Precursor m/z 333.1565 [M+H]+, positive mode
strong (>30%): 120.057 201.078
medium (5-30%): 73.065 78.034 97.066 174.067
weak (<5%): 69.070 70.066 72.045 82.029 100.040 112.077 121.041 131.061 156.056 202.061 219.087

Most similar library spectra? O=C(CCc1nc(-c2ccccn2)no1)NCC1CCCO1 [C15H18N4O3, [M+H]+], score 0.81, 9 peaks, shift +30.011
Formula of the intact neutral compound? C16H20N4O4
Annotate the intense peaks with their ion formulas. 201.078 C10H9N4O+; 174.067 C9H8N3O+; 120.057 C6H6N3+; 78.034 C5H4N+; 73.065 C4H9O+
Predicted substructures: carboxylic acid; amide; pyridine
What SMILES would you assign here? CCC(C)(CC(=O)O)NC(=O)CCc1nc(-c2ccccn2)no1
Instrument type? Bruker timsTOF Pro 2
Collision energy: 40 eV
Collision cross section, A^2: 171.2
